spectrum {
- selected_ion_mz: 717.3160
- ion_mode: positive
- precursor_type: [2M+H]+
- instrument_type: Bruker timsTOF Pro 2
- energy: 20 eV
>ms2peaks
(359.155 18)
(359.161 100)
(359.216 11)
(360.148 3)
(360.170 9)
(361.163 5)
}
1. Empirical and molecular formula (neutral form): C19H22N2O5
